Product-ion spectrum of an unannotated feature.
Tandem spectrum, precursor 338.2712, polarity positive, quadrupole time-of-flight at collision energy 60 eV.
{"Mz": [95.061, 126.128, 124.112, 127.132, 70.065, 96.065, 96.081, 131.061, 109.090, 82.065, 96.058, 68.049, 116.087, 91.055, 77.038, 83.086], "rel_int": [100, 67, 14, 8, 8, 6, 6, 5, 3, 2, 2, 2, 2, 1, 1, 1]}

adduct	[M+H]+
formula	C18H32FN5
smiles	CC(NCC1CC(F)CN1Cc1nccn1C)C1CCN(C)CC1
